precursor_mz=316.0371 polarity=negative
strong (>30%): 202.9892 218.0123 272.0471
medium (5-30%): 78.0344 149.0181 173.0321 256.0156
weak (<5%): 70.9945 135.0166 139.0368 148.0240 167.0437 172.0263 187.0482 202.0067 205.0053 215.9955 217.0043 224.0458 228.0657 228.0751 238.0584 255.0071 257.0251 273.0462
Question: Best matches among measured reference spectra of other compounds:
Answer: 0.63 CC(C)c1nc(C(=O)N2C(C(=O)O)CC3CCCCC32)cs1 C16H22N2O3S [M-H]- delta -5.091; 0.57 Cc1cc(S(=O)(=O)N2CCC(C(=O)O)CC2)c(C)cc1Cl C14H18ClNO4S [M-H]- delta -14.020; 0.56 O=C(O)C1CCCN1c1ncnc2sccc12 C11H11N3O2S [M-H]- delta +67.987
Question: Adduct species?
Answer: [M-H]-
Question: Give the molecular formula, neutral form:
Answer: C12H10F3N3O2S
Question: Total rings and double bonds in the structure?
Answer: 8
Question: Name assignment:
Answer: 5-methyl-2-{2-[1-methyl-3-(trifluoromethyl)-1H-pyrazol-5-yl]ethenyl}-1,3-thiazole-4-carboxylic acid
Question: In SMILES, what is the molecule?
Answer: Cc1sc(C=Cc2cc(C(F)(F)F)nn2C)nc1C(=O)O
Question: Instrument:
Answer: Bruker timsTOF Pro 2
Question: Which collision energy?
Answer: 40 eV
Question: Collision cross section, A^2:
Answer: 190.4
